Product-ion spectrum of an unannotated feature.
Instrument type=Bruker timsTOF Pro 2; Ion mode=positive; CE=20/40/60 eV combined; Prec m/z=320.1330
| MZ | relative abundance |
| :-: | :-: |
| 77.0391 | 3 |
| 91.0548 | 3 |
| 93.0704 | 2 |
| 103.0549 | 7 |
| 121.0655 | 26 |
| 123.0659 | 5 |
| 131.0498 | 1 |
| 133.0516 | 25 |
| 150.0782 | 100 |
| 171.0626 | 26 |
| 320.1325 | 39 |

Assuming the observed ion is [M+H]+, M is 320.1330 - 1.0073 = 319.1257 Da.
Even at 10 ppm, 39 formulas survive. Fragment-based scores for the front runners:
C12H16F3N5O2 +0.4 ppm, 100%
C13H20F2N3O2P -1.2 ppm, 100%
C15H18FN5S -3.0 ppm, 100%
C15H15F2N5O +3.9 ppm, 100%
C14H17N5O4 -7.3 ppm, 100%
The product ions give C15H15F2N5O and C14H17N5O4 the same support; formula: C15H15F2N5O (+3.9 ppm, RDBE 10).
Reading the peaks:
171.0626 C9H9F2O+, loss of C6H7N5
121.0655 C8H9O+, loss of C7H7F2N5
77.0391 C6H5+, loss of C9H11F2N5O; phenyl
Structural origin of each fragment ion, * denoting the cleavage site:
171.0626 *C(C)c1ccc(OC(F)F)cc1
121.0655 *Oc1ccc(C(*)C)cc1
77.0391 *c1ccc(*)cc1
The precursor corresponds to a C15H15F2N5O species with structure CC(Nc1ncnc2nn(C)cc12)c1ccc(OC(F)F)cc1.
